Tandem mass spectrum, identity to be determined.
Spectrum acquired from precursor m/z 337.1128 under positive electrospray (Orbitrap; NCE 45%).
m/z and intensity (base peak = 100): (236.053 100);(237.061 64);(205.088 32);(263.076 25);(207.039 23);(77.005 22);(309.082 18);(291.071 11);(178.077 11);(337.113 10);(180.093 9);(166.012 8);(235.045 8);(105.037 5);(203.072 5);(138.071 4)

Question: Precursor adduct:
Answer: [M+H]+
Question: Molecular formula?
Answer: C15H17FN4O2S
Question: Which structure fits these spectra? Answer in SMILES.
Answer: CCOC(=O)C(C)Sc1nnc2n1CCN2c1ccc(F)cc1
